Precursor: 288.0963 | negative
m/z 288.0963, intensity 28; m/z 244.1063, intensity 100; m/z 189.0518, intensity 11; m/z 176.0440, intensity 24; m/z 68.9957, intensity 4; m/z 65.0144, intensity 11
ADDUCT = [M-H]-
NEUTRAL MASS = 289.1038
FORMULA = C12H14F3N3O2
FRAGMENTS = 244.1063 C11H13F3N3-, 176.0440 C6H5F3N3-, 68.9957 CF3-
SMILES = Cc1nc(N2CCCC(C(=O)O)C2)cc(C(F)(F)F)n1
NAME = (3R)-1-[2-methyl-6-(trifluoromethyl)pyrimidin-4-yl]piperidine-3-carboxylic acid
INSTRUMENT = Orbitrap ID-X, MSn scans merged into one pseudo-MS2
COLLISION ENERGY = merged NCE 20/30/40/60
